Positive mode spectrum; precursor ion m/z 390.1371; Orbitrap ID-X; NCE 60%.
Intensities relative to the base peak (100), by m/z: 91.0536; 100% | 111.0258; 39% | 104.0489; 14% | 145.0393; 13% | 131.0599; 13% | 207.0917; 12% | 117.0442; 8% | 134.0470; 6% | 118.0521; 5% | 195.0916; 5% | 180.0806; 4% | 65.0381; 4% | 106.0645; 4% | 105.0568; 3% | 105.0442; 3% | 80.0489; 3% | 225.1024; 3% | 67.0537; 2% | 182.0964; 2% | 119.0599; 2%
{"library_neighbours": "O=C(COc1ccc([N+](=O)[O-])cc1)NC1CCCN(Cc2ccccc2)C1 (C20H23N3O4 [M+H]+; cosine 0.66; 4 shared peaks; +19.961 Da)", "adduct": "[M+H]+", "neutral_mass": "389.1310", "candidate_formulas": "C12H19N7O8 (+0.8 ppm), C13H23N7O3S2 (-1.4 ppm), C21H19N5OS (-3.1 ppm), C16H22F2N3O4P (-4.6 ppm); 57 CHNOPSFCl formulas within 5 ppm", "formula": "C21H19N5OS", "fragments": "111.0258 C6H7S+; 91.0536 C7H7+", "rdbe": "15", "smiles": "O=C(NCCc1cccs1)c1nnn(Cc2ccccc2)c1-c1ccncc1"}
